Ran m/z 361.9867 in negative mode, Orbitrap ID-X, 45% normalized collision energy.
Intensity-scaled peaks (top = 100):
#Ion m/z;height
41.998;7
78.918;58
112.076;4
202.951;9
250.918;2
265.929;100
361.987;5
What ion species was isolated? [M-H]-. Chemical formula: C13H15BrFNO3S. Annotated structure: Cc1cc(S(=O)(=O)NC(=O)C2CC2(C)C)cc(Br)c1F.
